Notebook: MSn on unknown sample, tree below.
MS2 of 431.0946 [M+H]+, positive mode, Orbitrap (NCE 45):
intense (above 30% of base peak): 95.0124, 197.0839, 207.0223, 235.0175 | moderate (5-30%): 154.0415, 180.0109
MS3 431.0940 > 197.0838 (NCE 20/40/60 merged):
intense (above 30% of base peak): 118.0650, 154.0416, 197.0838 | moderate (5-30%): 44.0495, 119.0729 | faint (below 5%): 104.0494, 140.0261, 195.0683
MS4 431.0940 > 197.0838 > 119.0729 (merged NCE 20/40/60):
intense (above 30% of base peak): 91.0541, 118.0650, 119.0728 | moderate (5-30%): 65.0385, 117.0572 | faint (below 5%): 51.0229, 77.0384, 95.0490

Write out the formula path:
C20H20ClN4O3S+ -(C10H6N2O3S)-> C10H14ClN2+ -(C2H5ClN)-> C8H9N+
{"formula": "C20H19ClN4O3S", "smiles": "O=C(Nc1nc(CC(=O)N2CCN(c3cccc(Cl)c3)CC2)cs1)c1ccco1"}
